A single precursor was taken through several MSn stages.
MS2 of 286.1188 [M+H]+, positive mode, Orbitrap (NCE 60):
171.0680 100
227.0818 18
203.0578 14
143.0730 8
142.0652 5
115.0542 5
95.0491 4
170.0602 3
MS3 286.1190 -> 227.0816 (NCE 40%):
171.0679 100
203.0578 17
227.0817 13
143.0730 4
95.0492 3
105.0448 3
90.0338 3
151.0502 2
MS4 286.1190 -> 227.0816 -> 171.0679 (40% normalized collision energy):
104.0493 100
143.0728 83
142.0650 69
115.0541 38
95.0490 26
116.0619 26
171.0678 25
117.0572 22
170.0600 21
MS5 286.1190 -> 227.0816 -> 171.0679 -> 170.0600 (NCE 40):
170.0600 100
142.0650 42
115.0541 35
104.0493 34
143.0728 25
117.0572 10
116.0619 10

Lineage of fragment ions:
C15H16N3O3+ -(C2H5NO)-> C13H11N2O2+ -(C2H2NO)-> C11H9NO+ -(H)-> C11H8NO+
Q: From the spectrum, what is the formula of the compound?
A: C15H15N3O3
Q: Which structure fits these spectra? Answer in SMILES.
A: CNC(=O)CNC(=O)c1ccnc(Oc2ccccc2)c1
